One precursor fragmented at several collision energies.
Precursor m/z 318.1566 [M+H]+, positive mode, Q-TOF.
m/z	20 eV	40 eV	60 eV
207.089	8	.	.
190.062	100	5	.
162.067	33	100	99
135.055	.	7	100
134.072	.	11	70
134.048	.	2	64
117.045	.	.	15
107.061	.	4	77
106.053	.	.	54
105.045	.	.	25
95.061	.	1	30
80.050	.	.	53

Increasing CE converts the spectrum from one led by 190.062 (C9H8N3O2+) to one led by 135.055 (C7H7N2O+).
Empirical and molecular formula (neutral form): C15H19N5O3. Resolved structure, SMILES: Cc1nn(CC(=O)NC(=O)NC2CCCC2)c(=O)c(C#N)c1C.
